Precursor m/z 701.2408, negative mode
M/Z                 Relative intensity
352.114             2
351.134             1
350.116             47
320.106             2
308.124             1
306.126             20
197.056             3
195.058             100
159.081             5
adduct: [2M-H]-
formula: C18H22ClNO4
precursor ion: C36H43Cl2N2O8-
fragments: 350.116 C18H21ClNO4-, 306.126 C17H21ClNO2-, 195.058 C11H12ClO-
groups: carboxylic acid, amide, benzene ring, pyrrolidine, aryl chloride
smiles: CC1(C(=O)O)CCN(C(=O)C2(c3ccc(Cl)cc3)CCOCC2)C1
instrument: Bruker timsTOF Pro 2
collision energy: 60 eV
ccs: 252.8
